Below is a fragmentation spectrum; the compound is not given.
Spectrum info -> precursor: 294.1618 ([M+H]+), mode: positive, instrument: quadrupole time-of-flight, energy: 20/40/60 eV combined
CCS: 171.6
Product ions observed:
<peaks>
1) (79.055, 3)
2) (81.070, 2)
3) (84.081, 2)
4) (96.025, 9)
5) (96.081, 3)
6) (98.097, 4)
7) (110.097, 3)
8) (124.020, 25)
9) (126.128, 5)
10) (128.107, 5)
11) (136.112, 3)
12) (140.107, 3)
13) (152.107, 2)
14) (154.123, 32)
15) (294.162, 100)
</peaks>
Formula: C15H20FN3O2
Rdbe: 7
Smiles: O=C(NCC1CN2CCCCC2CO1)c1ccncc1F
